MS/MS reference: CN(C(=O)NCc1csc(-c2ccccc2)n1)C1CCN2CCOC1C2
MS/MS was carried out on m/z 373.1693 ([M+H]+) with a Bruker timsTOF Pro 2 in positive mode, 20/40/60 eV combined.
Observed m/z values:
70.996 0.04, 72.046 0.03, 85.053 0.04, 96.081 0.02, 98.061 0.04, 98.097 0.04, 104.050 0.05, 124.076 0.03, 126.092 0.54, 157.134 0.53, 174.038 0.64, 183.113 0.04, 191.065 0.03, 217.044 0.28, 248.087 0.02, 373.170 1.00
CCS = 196.9
